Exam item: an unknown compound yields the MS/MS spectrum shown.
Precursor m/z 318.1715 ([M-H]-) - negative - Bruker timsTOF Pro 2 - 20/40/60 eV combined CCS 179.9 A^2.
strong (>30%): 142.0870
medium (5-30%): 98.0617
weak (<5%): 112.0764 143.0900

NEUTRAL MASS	319.1784
PRECURSOR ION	C18H24NO4-
FORMULA	C18H25NO4
RDBE	7
SMILES	CCC(CNC(=O)C1CCOC(C)C1)(C(=O)O)c1ccccc1
